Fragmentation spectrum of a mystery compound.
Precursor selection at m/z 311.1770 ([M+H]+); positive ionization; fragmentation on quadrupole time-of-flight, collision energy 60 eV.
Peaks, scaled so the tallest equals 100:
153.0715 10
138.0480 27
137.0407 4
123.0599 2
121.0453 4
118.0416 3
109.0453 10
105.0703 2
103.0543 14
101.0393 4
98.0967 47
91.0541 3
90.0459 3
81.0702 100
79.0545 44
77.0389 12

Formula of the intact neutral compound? C16H23FN2O3
Deduced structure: COc1cc(CCNC(=O)NC2CCCCC2O)ccc1F
